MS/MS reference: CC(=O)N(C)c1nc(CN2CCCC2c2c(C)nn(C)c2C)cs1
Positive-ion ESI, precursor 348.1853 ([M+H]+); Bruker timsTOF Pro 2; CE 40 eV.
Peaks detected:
Low abundance (below 5%) | 83.060 100.022 130.014 147.093 148.098
Less abundant (5-30%) | 123.093
Abundant (above 30% of base peak) | 127.033 128.017 163.124 169.044
CCS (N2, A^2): 179.0
